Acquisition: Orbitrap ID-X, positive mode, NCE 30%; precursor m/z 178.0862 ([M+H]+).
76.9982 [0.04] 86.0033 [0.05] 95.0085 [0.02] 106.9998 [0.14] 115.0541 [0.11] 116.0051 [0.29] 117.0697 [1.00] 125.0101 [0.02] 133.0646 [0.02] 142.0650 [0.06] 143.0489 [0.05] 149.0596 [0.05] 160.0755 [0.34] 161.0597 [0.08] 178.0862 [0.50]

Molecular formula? C10H11NO2
What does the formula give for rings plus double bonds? 6
What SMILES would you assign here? O=C(O)c1cccc2c1CCNC2
Name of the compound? 1,2,3,4-tetrahydroisoquinoline-5-carboxylic acid
